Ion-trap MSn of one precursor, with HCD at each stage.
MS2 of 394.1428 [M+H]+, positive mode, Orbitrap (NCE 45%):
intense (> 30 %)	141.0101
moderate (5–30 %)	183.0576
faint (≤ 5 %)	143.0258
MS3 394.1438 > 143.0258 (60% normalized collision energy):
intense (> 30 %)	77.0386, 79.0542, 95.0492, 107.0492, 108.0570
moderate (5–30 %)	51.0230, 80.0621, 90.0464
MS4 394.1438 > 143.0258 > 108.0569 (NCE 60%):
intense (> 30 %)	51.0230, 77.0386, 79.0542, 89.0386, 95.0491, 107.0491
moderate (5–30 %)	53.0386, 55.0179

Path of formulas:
C21H21ClN5O+ -(C14H13N5)-> C7H8ClO+ -(Cl)-> C7H8O+
{"formula": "C21H20ClN5O", "smiles": "C(C)(C)Oc1cc(Cl)ccc1CNc1cc(-c2ccccc2)nc2ncnn12"}
